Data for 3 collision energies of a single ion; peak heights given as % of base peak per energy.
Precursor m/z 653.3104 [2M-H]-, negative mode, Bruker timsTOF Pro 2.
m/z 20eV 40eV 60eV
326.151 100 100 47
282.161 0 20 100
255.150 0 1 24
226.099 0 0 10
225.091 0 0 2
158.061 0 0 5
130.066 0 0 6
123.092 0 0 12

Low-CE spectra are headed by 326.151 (C18H20N3O3-); high-CE spectra are headed by 282.161 (C17H20N3O-).
1. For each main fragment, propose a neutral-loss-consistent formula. 326.151 C18H20N3O3-; 282.161 C17H20N3O-; 255.150 C16H19N2O-; 123.092 C7H11N2-
2. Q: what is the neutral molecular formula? C18H21N3O3
3. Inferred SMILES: CC(C)(C)n1cc(C(=O)N2Cc3ccccc3CC2C(=O)O)cn1
